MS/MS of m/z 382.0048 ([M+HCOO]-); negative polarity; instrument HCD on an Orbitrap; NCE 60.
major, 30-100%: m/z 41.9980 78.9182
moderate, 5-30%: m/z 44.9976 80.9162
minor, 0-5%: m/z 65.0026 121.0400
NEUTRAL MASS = 337.0062
PRECURSOR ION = C14H13BrN3O5-
FRAGMENTS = 65.0026 C4HO-, 41.9980 CNO-
DIAGNOSTIC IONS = 41.9980 = cyanate
FORMULA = C13H12BrN3O3
RDBE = 9
GROUPS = amide; pyridine; furan; aryl bromide
SMILES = O=C(NCCNC(=O)c1ccc(Br)o1)c1cccnc1
NAME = N-(2-{[(5-bromofuran-2-yl)carbonyl]amino}ethyl)pyridine-3-carboxamide
